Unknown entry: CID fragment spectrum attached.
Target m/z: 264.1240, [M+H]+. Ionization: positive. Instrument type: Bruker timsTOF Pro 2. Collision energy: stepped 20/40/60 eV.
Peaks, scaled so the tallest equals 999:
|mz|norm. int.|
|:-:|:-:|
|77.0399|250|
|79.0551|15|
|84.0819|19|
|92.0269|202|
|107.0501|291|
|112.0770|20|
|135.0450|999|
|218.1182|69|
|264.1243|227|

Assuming [M+H]+, subtracting the adduct gives 264.1240 - 1.0073 = 263.1167 Da for the neutral.
The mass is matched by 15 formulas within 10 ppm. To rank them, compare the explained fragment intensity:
C7H17N7O2S +1.1 ppm, 100%
C14H17NO4 +3.7 ppm, 100%
C7H14FN7O3 +9.5 ppm, 100%
Parsimony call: C14H17NO4 (+3.7 ppm, RDBE 7) beats C7H17N7O2S, which covers the fragments equally but needs more heteroatom kinds.
Breaking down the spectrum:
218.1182 C13H16NO2+, loss of formic acid (or H2O + CO) (CH2O2)
135.0450 C8H7O2+, loss of C6H11NO2; methylenedioxybenzyl or methoxybenzoyl
107.0501 C7H7O+, loss of C7H11NO3
92.0269 C6H4O+, loss of C8H14NO3
77.0399 C6H5+, loss of C8H13NO4; phenyl
Assign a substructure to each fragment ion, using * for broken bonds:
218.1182 *C1(C)CCN(C(=O)c2cccc(OC)c2)C1
135.0450 *C(=O)c1cccc(OC)c1
107.0501 *c1cccc(OC)c1
92.0269 *Oc1cccc(*)c1
Assigned: 1-(3-methoxybenzoyl)-3-methylpyrrolidine-3-carboxylic acid / C14H17NO4 / OC(=O)C1(C)CCN(C(=O)c2cccc(OC)c2)C1
